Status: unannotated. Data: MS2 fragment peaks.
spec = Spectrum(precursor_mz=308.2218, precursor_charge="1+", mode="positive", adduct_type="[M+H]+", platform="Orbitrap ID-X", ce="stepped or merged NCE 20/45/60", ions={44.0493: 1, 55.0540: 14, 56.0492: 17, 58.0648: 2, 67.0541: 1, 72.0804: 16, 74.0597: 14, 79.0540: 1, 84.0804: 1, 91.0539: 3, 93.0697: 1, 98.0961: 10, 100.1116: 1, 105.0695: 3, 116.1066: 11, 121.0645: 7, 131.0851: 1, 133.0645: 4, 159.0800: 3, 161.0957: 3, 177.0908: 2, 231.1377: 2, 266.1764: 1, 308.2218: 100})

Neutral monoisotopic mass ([M+H]+): 308.2218 - 1.0073 = 307.2145 Da
Note: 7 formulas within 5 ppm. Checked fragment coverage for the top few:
C18H29NO3 -0.7 ppm, 95%
C13H30ClN5O +2.1 ppm, 76%
C11H29N7OS -2.9 ppm, 77%
C18H29NO3 explains the most fragment signal, so it is taken as the formula (-0.7 ppm, 5 rings plus double bonds).
Candidate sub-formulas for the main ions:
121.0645 C8H9O+, loss of C10H21NO2
116.1066 C6H14NO+, loss of C12H16O2
98.0961 C6H12N+, loss of C12H18O3
74.0597 C3H8NO+, loss of C15H22O2
72.0804 C4H10N+, loss of C14H20O3
56.0492 C3H6N+, loss of C15H24O3
55.0540 C4H7+, loss of C14H23NO3
Fragments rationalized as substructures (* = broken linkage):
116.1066 *CC(O)CNC(C)C
98.0961 *CC(*)CNC(C)C
74.0597 *CC(O)CN*
72.0804 *CNC(C)C
The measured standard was Levobetaxolol (C18H29NO3), SMILES CC(C)NCC(O)COc1ccc(CCOCC2CC2)cc1.
